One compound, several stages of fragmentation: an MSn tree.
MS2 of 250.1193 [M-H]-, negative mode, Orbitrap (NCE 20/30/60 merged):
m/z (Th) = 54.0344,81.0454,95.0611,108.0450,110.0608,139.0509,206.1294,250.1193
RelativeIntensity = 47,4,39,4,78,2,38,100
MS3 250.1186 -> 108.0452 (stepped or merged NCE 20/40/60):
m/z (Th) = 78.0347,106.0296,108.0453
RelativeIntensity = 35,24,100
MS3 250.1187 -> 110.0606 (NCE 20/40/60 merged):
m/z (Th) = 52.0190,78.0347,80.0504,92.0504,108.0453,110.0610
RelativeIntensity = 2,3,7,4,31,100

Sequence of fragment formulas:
C12H16N3O3- -(C6H10N2O2)-> C6H6NO-
C12H16N3O3- -(C6H8N2O2)-> C6H8NO-
Best-fit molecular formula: C12H17N3O3
Top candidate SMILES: Cc1cc(C(=O)N2CCCCC2C(=O)O)n(C)n1
